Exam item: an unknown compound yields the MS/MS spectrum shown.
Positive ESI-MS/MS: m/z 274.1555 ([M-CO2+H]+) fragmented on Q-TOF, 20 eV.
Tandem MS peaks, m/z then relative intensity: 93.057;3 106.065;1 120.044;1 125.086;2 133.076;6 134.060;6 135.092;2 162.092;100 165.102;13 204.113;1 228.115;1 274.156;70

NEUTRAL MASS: 317.1376
PRECURSOR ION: C15H20N3O2+
FORMULA: C16H19N3O4
SMILES: COCc1cc(C(=O)NC2CCCOC2c2ccncc2)no1
NAME: 5-(methoxymethyl)-N-[(2R,3S)-2-(pyridin-4-yl)oxan-3-yl]-1,2-oxazole-3-carboxamide
